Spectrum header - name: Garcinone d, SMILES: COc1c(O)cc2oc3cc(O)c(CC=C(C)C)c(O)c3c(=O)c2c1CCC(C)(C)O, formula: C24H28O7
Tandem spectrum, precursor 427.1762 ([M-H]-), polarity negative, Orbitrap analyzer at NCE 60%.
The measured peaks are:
tall (> 30 %): 311.091 [C18H15O5-], 339.086 [C19H15O6-], 353.102 [C20H17O6-]
medium (5–30 %): 283.024 [C15H7O6-], 297.039 [C16H9O6-], 325.107 [C19H17O5-], 369.096, 395.148 [C23H23O6-]
